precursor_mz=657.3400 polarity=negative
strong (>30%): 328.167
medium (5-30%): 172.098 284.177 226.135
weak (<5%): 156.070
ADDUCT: [2M-H]-
NEUTRAL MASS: 329.1739
FORMULA: C18H23N3O3
FRAGMENTS: 328.167 C18H22N3O3-; 284.177 C17H22N3O-; 172.098 C8H14NO3-
RDBE: 9
SMILES: CC1(C)CN(Cc2cc(-c3ccccc3)n[nH]2)CC(CC(=O)O)O1
INSTRUMENT: Bruker timsTOF Pro 2
COLLISION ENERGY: 20/40/60 eV combined
CCS: 251.1
